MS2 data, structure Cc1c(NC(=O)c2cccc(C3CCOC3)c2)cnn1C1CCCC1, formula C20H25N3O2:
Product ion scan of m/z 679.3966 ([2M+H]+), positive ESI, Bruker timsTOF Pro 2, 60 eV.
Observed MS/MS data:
**Strong, > 30 %** 272.1386 [C15H18N3O2+]
**Medium, 5–30 %** 242.1268 [C14H16N3O+]	272.1450
**Weak, ≤ 5 %** 124.0527	131.0825	131.0848 [C10H11+]	145.0635 [C10H9O+]
